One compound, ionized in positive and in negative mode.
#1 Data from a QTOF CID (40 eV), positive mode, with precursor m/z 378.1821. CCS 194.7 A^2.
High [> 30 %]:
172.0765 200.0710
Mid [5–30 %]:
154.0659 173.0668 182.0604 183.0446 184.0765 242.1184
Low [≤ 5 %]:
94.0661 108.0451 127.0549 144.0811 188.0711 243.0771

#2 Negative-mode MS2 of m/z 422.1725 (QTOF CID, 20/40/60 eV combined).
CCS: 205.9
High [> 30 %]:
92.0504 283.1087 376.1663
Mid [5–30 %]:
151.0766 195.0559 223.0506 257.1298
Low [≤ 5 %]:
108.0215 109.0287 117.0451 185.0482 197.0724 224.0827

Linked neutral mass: 377.1748 from 378.1821 as [M+H]+, 377.1743 from 422.1725 as [M+HCOO]-
Formula: C22H23N3O3
Fragments: from the [M+HCOO]- precursor, 376.1663 C22H22N3O3-, 283.1087 C16H15N2O3-, 223.0506 C13H7N2O2-, 151.0766 C9H11O2-, 92.0504 C6H6N-
Smiles: c1ccccc1NC(=O)NCc1cccnc1Oc1ccccc1OCCC
